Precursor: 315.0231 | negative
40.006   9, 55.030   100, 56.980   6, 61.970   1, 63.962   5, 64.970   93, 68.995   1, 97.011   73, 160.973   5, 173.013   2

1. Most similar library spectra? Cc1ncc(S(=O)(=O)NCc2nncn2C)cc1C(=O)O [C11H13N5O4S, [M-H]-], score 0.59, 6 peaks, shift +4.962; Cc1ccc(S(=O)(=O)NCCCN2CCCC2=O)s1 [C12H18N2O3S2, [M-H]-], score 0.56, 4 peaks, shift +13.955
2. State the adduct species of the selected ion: [M-H]-
3. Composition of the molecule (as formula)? C10H12N4O4S2
4. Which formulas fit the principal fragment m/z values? 160.973 C5H5O2S2-, 97.011 C5H5S-, 64.970 HO2S-, 63.962 O2S-
5. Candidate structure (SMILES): c1(CNS(=O)(=O)c2c(C)csc2C(=O)O)nncn1C
6. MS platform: Orbitrap ID-X
7. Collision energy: 60% (normalized)
